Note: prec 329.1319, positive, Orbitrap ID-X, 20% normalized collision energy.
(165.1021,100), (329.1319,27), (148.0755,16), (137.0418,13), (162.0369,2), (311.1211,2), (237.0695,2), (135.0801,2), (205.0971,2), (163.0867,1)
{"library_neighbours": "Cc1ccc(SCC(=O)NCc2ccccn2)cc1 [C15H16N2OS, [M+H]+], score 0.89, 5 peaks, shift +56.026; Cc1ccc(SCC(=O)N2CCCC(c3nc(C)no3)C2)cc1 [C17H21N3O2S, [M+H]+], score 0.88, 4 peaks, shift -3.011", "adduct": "[M+H]+", "formula": "C18H20N2O2S", "smiles": "COc1cc(C=NNC(=O)CSc2ccccc2C)ccc1C", "name": "N'-(3-methoxy-4-methylbenzylidene)-2-[(2-methylphenyl)sulfanyl]acetohydrazide"}
